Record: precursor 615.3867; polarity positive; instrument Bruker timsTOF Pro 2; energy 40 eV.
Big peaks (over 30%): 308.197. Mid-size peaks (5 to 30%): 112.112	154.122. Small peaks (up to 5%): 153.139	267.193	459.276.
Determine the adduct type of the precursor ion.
[2M+H]+
Theoretical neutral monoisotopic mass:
307.1896
From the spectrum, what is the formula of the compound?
C16H25N3O3
Which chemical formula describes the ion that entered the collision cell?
C32H51N6O6+
Contained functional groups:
amide, piperidine
Structure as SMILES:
CC(C)c1nocc1C(=O)NC1CCN(C(C)=O)CC1(C)C
